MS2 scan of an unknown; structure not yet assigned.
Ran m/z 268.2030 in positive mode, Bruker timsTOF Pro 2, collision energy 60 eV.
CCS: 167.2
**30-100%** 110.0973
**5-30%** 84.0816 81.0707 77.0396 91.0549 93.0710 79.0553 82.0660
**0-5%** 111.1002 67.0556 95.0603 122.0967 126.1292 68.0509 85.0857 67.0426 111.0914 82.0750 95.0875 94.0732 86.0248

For [M+H]+ the neutral molecule weighs 268.2030 - 1.0073 = 267.1957.
A 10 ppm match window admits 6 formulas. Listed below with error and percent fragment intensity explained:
C14H25N3O2 +3.9 ppm, 97%
C9H23F2N7 -9.6 ppm, 13%
C7H22FN9O +9.7 ppm, 13%
Peak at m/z 86.0248: consistent with C3H4NO2+ from C14H25N3O2, impossible for C9H23F2N7.
Highest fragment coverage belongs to C14H25N3O2, which deviates by +3.9 ppm and has RDBE 4.
What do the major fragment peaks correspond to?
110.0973 C7H12N+, loss of C7H14N2O2
91.0549 C7H7+, loss of C7H19N3O2
84.0816 C5H10N+, loss of C9H16N2O2; tetrahydropyridinium (piperidine type)
81.0707 C6H9+, loss of C8H17N3O2
77.0396 C6H5+, loss of C8H21N3O2
Record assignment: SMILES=NC1CN(C(=O)COC2CCNCC2)CC12CCC2; formula=C14H25N3O2
